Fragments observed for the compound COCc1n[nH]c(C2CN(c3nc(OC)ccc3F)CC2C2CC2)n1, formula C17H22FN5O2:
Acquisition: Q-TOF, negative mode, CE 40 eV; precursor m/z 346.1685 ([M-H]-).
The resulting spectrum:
DOMINANT (over 30%): [346.1700, 192.1147, 138.0673]
INTERMEDIATE (5 to 30%): [162.1029, 219.1253, 315.1506, 310.1322, 160.0877, 243.0762, 282.1066, 270.0995, 283.1202, 161.0952, 296.1148, 281.1050, 146.0720, 178.0984, 106.0668, 216.0665, 132.0821]
Ion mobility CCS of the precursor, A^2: 188.6
